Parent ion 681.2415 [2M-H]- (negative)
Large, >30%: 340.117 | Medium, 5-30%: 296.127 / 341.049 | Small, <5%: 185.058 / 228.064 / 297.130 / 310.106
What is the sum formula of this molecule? C17H18F3NO3. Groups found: carboxylic acid, amide, benzene ring, pyrrolidine, trifluoromethyl. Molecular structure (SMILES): CC1(C(=O)O)CCN(C(=O)C2CC2c2ccccc2C(F)(F)F)C1. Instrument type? Bruker timsTOF Pro 2. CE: 20/40/60 eV combined. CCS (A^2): 247.4.
